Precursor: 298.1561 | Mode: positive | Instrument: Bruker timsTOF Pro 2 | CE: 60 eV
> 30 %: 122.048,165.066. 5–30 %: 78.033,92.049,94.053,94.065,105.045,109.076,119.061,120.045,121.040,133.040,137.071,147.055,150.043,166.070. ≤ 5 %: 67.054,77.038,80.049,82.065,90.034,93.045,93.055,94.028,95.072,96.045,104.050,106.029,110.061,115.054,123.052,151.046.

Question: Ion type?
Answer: [M+H]+
Question: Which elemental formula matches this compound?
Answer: C17H19N3O2
Question: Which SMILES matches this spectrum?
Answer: Cc1cc(=O)n(C)cc1NC(=O)N1CCc2ccccc2C1
